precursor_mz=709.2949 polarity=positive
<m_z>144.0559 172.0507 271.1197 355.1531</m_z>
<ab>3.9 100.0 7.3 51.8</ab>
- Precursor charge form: [2M+H]+
- neutral_monoisotopic_mass: 354.1440
- Predicted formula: C17H18N6O3
- Precursor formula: C34H37N12O6+
- Which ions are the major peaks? 271.1197 C14H15N4O2+; 172.0507 C9H6N3O+; 144.0559 C8H6N3+
- Determine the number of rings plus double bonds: 12
- Assigned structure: n1c(C)noc1C1C(C)OCCN1C(=O)c1cccc(-c2ncn[nH]2)c1
- Instrument: Bruker timsTOF Pro 2
- CE: stepped 20/40/60 eV
- Collision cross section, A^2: 259.5
